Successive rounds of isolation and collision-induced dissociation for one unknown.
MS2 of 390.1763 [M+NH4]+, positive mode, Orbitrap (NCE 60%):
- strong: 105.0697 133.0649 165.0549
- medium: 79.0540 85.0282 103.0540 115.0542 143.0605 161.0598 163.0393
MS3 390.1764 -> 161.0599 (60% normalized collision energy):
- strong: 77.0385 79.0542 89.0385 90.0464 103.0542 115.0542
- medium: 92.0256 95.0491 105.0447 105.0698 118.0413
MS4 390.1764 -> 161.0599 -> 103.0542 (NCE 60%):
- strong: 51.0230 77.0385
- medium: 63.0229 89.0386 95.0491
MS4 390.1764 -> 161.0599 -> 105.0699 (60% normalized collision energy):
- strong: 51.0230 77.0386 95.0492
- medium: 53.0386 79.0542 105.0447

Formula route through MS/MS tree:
C17H28NO9+ -(C7H19NO7)-> C10H9O2+ -(C2H2O2)-> C8H7+
C17H28NO9+ -(C7H19NO7)-> C10H9O2+ -(C2O2)-> C8H9+
Molecular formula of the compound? C17H24O9. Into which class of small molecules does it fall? Carbohydrates and carbohydrate conjugates. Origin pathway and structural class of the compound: Terpenoids / Monoterpenoids / Menthane monoterpenoids. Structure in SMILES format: COc1cc(C=CCO)cc(OC)c1OC1OC(CO)C(O)C(O)C1O. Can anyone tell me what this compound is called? Syringin. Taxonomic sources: Eleutherococcus senticosus, Viscum album, Magnolia obovata, Magnolia sieboldii and 78 more.
